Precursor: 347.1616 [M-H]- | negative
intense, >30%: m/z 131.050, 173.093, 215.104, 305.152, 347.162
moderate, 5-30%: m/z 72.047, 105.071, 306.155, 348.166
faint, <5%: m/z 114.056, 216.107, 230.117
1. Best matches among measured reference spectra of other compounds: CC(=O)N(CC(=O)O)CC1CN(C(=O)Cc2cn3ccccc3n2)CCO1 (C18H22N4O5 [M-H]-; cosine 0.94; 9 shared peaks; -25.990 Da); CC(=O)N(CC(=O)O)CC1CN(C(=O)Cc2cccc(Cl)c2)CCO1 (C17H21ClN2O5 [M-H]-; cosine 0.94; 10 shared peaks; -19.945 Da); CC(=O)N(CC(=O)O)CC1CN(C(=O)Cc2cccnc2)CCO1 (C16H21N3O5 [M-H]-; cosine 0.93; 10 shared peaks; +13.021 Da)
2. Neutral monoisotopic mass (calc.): 348.1685
3. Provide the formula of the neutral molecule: C18H24N2O5
4. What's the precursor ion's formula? C18H23N2O5-
5. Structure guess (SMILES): CC(=O)N(CC(=O)O)CC1CN(C(=O)Cc2ccccc2C)CCO1
6. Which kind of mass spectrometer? Bruker timsTOF Pro 2
7. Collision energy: 20/40/60 eV combined
8. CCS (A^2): 181.6
